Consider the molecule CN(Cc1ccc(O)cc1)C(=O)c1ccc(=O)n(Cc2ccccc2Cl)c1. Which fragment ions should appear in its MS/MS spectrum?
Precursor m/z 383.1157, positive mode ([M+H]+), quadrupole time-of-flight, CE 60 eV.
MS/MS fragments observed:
(89.040 : 0.109) "C7H5+"
(90.047 : 0.042) "C7H6+"
(91.055 : 0.021) "C7H7+"
(99.000 : 0.066)
(125.016 : 1.000) "C7H6Cl+"
